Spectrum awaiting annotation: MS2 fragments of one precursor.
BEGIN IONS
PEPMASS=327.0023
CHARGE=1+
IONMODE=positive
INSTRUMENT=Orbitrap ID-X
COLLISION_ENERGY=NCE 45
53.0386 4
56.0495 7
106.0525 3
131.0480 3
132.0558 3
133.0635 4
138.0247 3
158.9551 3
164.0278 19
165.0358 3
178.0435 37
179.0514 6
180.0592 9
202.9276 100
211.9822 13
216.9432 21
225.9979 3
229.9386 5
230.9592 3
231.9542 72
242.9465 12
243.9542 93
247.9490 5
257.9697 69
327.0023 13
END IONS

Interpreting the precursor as [M+H]+ gives M = 327.0023 - 1.0073, i.e. 325.9950 Da.
The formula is C10H11BrN6S (+0.3 ppm, RDBE 8).
Annotated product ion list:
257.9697 C8H9BrN3S+, loss of C2H3N3
243.9542 C7H7BrN3S+, loss of C3H5N3
231.9542 C6H7BrN3S+, loss of C4H5N3
216.9432 C6H6BrN2S+, loss of C4H6N4
202.9276 C5H4BrN2S+, loss of C5H8N4
178.0435 C8H8N3S+, loss of C2H4BrN3
164.0278 C7H6N3S+, loss of C3H6BrN3
Structure: CSc1ncc(Br)c(N2CC(n3nccn3)C2)n1 (C10H11BrN6S).
